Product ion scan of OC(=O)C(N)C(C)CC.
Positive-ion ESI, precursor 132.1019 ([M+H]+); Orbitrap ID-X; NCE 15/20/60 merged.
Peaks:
86.0961 1000, 44.0493 168, 69.0696 93, 41.0385 63, 132.1017 55, 57.0571 49
